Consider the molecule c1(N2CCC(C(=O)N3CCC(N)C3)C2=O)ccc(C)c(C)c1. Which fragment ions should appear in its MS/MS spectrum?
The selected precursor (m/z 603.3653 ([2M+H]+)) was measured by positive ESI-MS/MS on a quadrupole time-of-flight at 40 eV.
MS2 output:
- s over 30%: 302.186 [C17H24N3O2+]
- m 5 to 30%: 87.092 [C4H11N2+]
- w up to 5%: 216.102 [C13H14NO2+], 256.144 [C15H18N3O+]
CCS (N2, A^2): 245.3
